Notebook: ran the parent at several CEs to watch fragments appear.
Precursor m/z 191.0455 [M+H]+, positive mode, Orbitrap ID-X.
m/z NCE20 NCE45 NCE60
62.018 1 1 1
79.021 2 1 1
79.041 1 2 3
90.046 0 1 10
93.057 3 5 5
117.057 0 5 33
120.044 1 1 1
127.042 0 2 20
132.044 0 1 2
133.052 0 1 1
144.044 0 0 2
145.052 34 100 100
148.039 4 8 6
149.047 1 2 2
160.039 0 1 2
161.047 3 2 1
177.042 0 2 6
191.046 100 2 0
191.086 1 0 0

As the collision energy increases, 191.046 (C9H7N2O3+) gives way to 145.052 (C9H7NO+) as the dominant ion.
FORMULA	C9H6N2O3
SMILES	O=[N+]([O-])c1ccc(O)c2ncccc12
NAME	Nitroxoline
